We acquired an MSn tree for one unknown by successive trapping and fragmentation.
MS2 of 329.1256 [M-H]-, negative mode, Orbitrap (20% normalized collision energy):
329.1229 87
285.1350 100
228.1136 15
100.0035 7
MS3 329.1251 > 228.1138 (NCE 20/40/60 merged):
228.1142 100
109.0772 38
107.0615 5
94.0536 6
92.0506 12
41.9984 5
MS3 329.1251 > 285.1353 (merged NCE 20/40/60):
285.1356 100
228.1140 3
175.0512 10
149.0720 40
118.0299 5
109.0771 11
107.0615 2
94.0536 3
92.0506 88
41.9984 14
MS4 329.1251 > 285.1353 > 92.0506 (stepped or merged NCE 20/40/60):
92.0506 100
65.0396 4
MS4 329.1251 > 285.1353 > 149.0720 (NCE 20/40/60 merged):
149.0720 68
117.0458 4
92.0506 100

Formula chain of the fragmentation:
C16H17N4O4- -(C3H3NO3)-> C13H14N3O-
C16H17N4O4- -(CO2)-> C15H17N4O2- -(C9H11N3O2)-> C6H6N-
C16H17N4O4- -(CO2)-> C15H17N4O2- -(C7H8N2O)-> C8H9N2O-
Formula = C16H18N4O4
Smiles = c1cc(NC(=O)c2c(C)nn(C)c2C)ccc1C(=O)NCC(=O)O
